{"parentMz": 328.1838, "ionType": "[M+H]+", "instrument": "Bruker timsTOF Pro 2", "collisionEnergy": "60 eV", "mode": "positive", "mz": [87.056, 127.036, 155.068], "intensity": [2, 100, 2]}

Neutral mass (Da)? 327.1758
Formula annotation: C16H23F2N3O2
State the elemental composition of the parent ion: C16H24F2N3O2+
Which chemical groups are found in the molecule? amide; tertiary amine; benzene ring; aryl fluoride
Give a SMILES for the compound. CC(Cc1c(F)cccc1F)NC(=O)CN(CC(N)=O)C(C)C
